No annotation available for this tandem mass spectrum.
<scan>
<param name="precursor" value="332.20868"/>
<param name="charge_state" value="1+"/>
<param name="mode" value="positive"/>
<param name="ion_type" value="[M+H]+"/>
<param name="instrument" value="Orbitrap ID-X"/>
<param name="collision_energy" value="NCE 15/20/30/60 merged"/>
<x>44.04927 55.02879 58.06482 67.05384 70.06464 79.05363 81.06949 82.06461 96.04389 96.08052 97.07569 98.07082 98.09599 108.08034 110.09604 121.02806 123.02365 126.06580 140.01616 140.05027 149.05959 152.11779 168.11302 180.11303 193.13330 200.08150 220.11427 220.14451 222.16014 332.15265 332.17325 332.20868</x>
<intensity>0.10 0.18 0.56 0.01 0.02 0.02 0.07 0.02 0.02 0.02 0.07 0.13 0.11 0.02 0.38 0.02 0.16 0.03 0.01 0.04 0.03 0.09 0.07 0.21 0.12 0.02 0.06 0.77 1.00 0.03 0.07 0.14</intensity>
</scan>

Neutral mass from [M+H]+: 332.20868 - 1.0073 = 331.2014 Da.
Candidate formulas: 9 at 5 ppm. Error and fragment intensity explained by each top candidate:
C14H26FN5O3 -1.7 ppm, 68%
C17H25N5O2 +1.7 ppm, 87%
C15H30N3O3P -3.2 ppm, 67%
C12H26ClN9 +4.3 ppm, 79%
The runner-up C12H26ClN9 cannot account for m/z 168.11302, which C17H25N5O2 explains as C8H14N3O+.
Consensus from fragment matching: C17H25N5O2 (+1.7 ppm error, RDBE 8).
Assign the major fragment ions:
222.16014 C12H20N3O+, loss of C5H6N2O
220.14451 C12H18N3O+, loss of C5H8N2O
180.11303 C9H14N3O+, loss of C8H12N2O
110.09604 C7H12N+, loss of C10H14N4O2
58.06482 C3H8N+, loss of C14H18N4O2
Everything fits Cc1cnc(OCC2CCCN(Cc3nc(C(C)C)no3)C2)nc1, a C17H25N5O2 molecule.
